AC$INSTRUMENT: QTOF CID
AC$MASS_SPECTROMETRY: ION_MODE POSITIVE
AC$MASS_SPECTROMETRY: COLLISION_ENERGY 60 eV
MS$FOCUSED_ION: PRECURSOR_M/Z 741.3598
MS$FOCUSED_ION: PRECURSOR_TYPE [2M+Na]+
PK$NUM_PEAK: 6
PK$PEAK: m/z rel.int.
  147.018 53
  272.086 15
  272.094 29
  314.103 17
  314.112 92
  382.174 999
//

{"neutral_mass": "359.1845", "formula": "C19H25N3O4", "fragments": "382.174 C19H25N3NaO4+; 314.112 C14H17N3NaO4+; 147.018 C5H4N2NaO2+", "smiles": "COc1cc(NC(=O)CCc2nc(C3CCCC3)no2)cc(OC)c1C"}
